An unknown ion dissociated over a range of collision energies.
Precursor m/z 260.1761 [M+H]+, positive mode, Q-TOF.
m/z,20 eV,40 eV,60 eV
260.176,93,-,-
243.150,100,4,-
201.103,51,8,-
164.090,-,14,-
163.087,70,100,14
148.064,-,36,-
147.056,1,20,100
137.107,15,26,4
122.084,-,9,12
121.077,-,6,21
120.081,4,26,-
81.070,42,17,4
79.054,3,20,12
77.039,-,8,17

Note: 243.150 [C15H19N2O+] is the top peak at low CE, replaced by 147.056 [C8H7N2O+] once the energy is high.
fragments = 243.150 C15H19N2O+; 201.103 C12H13N2O+; 163.087 C9H11N2O+; 148.064 C8H8N2O+; 147.056 C8H7N2O+; 137.107 C8H13N2+; 122.084 C7H10N2+; 121.077 C7H9N2+
formula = C15H21N3O
smiles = CC(C)c1ccc(NC(=O)C2CC(N)C3CC23)cn1
